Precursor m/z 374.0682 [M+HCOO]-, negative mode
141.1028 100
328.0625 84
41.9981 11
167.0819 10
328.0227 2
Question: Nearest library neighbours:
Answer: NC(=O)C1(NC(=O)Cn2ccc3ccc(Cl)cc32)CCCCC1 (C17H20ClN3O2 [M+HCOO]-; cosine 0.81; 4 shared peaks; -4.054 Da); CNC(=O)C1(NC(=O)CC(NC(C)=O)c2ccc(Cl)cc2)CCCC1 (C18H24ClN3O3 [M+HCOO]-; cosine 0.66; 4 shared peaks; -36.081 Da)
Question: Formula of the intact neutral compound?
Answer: C14H17Cl2N3O2
Question: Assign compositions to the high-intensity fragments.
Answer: 328.0625 C14H16Cl2N3O2-; 141.1028 C7H13N2O-; 41.9981 CNO-
Question: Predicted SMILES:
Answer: O=C(NNC(=O)C1CCCCC1)Nc1ccc(Cl)c(Cl)c1
Question: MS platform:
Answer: Orbitrap ID-X
Question: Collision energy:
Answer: NCE 15/20/60 merged
